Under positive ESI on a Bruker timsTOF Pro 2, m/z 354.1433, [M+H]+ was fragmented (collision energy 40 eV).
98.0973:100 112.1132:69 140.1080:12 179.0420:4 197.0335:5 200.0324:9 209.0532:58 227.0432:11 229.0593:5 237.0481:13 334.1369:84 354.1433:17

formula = C17H18F3N3O2
fragments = 334.1369 C17H18F2N3O2+, 112.1132 C7H14N+, 98.0973 C6H12N+
smiles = O=C(Cn1cnc2c(C(F)(F)F)cccc2c1=O)N1CCCC(C)C1
